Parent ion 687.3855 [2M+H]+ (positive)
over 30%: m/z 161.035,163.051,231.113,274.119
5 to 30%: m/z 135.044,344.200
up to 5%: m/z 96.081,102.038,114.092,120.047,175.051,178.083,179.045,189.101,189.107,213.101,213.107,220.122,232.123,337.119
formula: C19H25N3O3
name: 1-(2,2-dimethylpropyl)-7-{2-oxa-6-azaspiro[3.4]octane-6-carbonyl}-2,3-dihydro-1H-1,3-benzodiazol-2-one
smiles: CC(C)(C)Cn1c(=O)[nH]c2cccc(C(=O)N3CCC4(COC4)C3)c21
instrument: Bruker timsTOF Pro 2
collision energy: 60 eV
ccs: 254.9
